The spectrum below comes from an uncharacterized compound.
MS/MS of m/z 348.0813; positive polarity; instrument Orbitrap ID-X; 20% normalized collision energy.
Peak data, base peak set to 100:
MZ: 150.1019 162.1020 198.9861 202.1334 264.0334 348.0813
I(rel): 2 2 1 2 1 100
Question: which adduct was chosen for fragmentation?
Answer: [M+H]+
Question: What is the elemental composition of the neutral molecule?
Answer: C15H18BrN5
Question: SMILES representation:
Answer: Cc1cc(N2CC(Cn3cc(Br)cn3)C2)nc(C2CC2)n1
